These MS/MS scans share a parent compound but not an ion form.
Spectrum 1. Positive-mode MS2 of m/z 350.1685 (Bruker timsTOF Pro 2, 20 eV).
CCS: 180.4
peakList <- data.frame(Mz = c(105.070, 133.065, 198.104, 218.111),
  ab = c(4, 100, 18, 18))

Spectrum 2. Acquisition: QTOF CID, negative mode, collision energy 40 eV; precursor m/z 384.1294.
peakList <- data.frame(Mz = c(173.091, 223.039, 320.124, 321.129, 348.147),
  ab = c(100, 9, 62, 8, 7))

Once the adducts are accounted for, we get 349.1612 from 350.1685 as [M+H]+, 349.1600 from 384.1294 as [M+Cl]-.
FORMULA: C18H21F2N3O2
FRAGMENTS: from the [M+Cl]- precursor, 173.091 C8H11F2N2-
NAME: 5-(difluoromethyl)-N-(3,4-dihydro-2H-1-benzopyran-4-yl)-1-(2-methylpropyl)-1H-pyrazole-4-carboxamide
SMILES: CC(C)Cn1ncc(C(=O)NC2CCOc3ccccc32)c1C(F)F
